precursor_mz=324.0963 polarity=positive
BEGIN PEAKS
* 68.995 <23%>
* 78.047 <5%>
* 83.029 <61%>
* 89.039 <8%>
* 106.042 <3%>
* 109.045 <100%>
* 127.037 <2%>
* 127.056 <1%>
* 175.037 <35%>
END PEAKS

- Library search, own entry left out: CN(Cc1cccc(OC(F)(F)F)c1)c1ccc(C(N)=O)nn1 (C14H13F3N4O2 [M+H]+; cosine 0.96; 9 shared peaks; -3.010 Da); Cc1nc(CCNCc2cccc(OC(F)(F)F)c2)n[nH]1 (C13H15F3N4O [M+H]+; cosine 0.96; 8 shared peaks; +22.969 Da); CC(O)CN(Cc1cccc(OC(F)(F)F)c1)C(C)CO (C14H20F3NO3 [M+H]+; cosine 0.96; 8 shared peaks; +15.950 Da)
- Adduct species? [M+H]+
- Candidate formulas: C15H12F3N3O2 (+2.7 ppm), C13H9N9O2 (+3.4 ppm), C11H21Cl2F2NO3 (+7.3 ppm), C8H9F4N9O (+7.4 ppm); 65 CHNOPSFCl formulas within 10 ppm
- From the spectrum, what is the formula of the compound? C15H12F3N3O2
- Key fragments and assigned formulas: 175.037 C8H6F3O+; 89.039 C7H5+; 68.995 CF3+
- Best-matching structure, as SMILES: CN(Cc1cccc(OC(F)(F)F)c1)C(=O)c1cc(C#N)c[nH]1
- MS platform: Bruker timsTOF Pro 2
- Which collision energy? 60 eV
- CCS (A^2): 174.6
